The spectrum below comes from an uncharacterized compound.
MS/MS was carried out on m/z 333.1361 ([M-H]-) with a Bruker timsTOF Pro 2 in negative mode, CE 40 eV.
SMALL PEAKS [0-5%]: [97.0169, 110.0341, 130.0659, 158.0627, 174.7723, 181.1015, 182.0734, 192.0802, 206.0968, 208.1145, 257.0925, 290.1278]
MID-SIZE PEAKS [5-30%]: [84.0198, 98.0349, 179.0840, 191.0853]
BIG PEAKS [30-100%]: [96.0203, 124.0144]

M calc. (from [M-H]-): 333.1361 + 1.0073 = 334.1434 Da
Note: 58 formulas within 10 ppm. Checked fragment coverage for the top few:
C11H20ClFN8O +0.3 ppm, 99%
C19H18N4O2 +1.2 ppm, 98%
C16H19FN4O3 -2.2 ppm, 99%
C9H16F2N10O2 +2.4 ppm, 99%
Result: C19H18N4O2 (+1.2 ppm, RDBE 13). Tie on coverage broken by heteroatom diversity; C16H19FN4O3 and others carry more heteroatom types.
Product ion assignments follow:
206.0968 C15H12N-, loss of C4H5N3O2
191.0853 C15H11-, loss of C4H6N4O2
158.0627 C10H8NO-, loss of C9H9N3O
124.0144 C4H2N3O2-, loss of C15H15N
98.0349 C3H4N3O-, loss of C16H13NO
96.0203 C3H2N3O-, loss of C16H15NO
84.0198 C2H2N3O-, loss of C17H15NO
Rough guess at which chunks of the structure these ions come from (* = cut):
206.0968 *N1Cc2ccccc2C(c2ccccc2)C1
191.0853 *Cc1ccccc1C(C*)c1ccccc1
158.0627 *C(=O)N1Cc2ccccc2C(*)C1
124.0144 *C(=O)Cn1cn[nH]c1=O
The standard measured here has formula C19H18N4O2 and structure [nH]1ncn(CC(=O)N2Cc3ccccc3C(c3ccccc3)C2)c1=O.
Any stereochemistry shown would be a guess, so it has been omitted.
